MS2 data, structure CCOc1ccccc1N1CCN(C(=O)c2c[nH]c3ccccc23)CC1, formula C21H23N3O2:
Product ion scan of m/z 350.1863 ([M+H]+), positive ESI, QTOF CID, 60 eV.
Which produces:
Large [over 30%] at m/z 116.050 [C8H6N+],144.045 [C9H6NO+].
Medium [5 to 30%] at m/z 89.039 [C7H5+],118.066 [C8H8N+],120.045 [C7H6NO+],135.068 [C8H9NO+],136.076 [C8H10NO+],164.108 [C10H14NO+].
Small [up to 5%] at m/z 91.055 [C7H7+],92.050 [C6H6N+],106.066 [C7H8N+],108.045 [C6H6NO+],134.061 [C8H8NO+],150.092 [C9H12NO+],207.149 [C12H19N2O+].
Ion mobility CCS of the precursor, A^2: 188.0
